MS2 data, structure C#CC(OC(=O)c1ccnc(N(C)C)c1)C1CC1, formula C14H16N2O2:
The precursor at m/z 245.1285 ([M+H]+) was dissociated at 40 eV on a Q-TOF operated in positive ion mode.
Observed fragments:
{"peaks": [[77.0389, 0.05, "C6H5+"], [94.0654, 0.04], [108.0679, 0.04, "C6H8N2+"], [121.0765, 0.06, "C7H9N2+"], [122.0841, 0.04, "C7H10N2+"], [123.0320, 0.20, "C6H5NO2+"], [123.0913, 0.04, "C7H11N2+"], [124.0397, 0.47, "C6H6NO2+"], [151.0509, 0.16, "C7H7N2O2+"], [152.0585, 0.42, "C7H8N2O2+"], [165.0662, 0.34, "C8H9N2O2+"], [167.0819, 1.00, "C8H11N2O2+"]]}
Ion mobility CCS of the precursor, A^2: 159.3
